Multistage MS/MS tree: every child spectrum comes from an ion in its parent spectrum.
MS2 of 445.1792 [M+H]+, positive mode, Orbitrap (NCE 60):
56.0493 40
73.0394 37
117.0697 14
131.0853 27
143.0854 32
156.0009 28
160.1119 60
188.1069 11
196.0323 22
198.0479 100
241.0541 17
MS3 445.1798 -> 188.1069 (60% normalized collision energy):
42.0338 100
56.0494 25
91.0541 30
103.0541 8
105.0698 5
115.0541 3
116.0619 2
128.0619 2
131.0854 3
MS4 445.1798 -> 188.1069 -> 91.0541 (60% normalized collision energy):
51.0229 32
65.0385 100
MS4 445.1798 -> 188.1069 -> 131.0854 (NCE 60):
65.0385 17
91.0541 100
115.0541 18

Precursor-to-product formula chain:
C23H27ClFN4O2+ -(C11H13ClFN3O)-> C12H14NO+ -(C5H7NO)-> C7H7+
C23H27ClFN4O2+ -(C11H13ClFN3O)-> C12H14NO+ -(C2H3NO)-> C10H11+
1. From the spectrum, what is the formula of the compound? C23H26ClFN4O2
2. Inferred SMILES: NC(=O)C1(c2ccccc2)CCN(C(=O)NC2CCN(c3ccc(Cl)c(F)c3)C2)CC1
